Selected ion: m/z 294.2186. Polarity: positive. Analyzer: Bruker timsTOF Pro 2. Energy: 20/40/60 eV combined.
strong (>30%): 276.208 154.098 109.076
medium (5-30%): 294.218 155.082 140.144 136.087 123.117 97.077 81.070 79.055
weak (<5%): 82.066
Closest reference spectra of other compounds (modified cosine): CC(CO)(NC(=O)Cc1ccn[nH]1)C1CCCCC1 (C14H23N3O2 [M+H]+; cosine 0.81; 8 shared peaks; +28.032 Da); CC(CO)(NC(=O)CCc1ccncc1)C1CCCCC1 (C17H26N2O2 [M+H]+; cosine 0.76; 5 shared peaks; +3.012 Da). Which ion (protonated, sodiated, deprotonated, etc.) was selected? [M+H]+. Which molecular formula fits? C16H27N3O2. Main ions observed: 276.208 C16H26N3O+, 154.098 C7H12N3O+, 109.076 C6H9N2+. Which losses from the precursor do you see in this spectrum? H2O (water) to 276.208. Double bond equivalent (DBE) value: 5. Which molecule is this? N-(2-cyclohexyl-1-hydroxypropan-2-yl)-2-(3,5-dimethyl-1H-pyrazol-1-yl)acetamide. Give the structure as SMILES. Cc1cc(C)n(CC(=O)NC(C)(CO)C2CCCCC2)n1.
